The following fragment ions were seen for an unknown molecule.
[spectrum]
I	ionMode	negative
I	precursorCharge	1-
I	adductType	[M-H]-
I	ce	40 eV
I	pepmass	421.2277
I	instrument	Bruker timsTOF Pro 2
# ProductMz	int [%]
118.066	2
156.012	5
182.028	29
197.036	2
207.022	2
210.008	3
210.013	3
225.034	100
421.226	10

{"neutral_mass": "422.2352", "precursor_ion": "C21H33N4O3S-", "fragments": "225.034 C9H9N2O3S-; 182.028 C8H8NO2S-; 156.012 C6H6NO2S-", "formula": "C21H34N4O3S", "rdbe": "7", "groups": "tertiary amine; sulfonamide; urea; benzene ring", "smiles": "CC(NC(=O)N1CCCN(CC2CCCCC2)CC1)c1cccc(S(N)(=O)=O)c1"}
